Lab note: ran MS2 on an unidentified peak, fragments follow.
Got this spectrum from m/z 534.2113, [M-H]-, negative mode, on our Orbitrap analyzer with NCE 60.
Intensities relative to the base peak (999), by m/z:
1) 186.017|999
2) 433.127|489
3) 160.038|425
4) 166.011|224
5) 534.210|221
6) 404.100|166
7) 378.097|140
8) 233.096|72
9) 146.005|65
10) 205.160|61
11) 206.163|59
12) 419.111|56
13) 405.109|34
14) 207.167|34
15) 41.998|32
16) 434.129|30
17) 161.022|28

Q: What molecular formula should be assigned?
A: C29H28F3N5O2
Q: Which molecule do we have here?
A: AMG-47a
Q: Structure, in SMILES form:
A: Cc1ccc(C(=O)Nc2cccc(C(F)(F)F)c2)cc1-c1ccc2nc(NCCN3CCOCC3)ncc2c1
